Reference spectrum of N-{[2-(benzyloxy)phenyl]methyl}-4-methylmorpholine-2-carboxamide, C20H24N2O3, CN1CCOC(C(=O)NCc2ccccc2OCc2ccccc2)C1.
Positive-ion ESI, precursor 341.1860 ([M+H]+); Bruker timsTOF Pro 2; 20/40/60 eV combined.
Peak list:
m/z 91.055 (1.00)[C7H7+] m/z 341.187 (0.41)[C20H25N2O3+] m/z 197.097 (0.22)[C14H13O+] m/z 100.076 (0.19)[C5H10NO+] m/z 145.098 (0.08)[C6H13N2O2+] m/z 235.145 (0.05)[C13H19N2O2+] m/z 157.097 (0.05)[C7H13N2O2+] m/z 249.124 (0.04)[C13H17N2O3+] m/z 107.049 (0.03)[C7H7O+] m/z 143.082 (0.02)[C6H11N2O2+] m/z 179.086 (0.02)[C14H11+] m/z 65.039 (0.02)[C5H5+] m/z 119.049 (0.02)[C8H7O+] m/z 128.070 (0.02)[C6H10NO2+]
